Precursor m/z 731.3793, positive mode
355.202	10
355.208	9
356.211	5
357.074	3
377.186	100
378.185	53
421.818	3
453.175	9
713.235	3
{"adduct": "[2M+Na]+", "neutral_mass": "354.1943", "formula": "C21H26N2O3", "instrument": "Bruker timsTOF Pro 2", "collision_energy": "40 eV", "ccs": "266.9"}
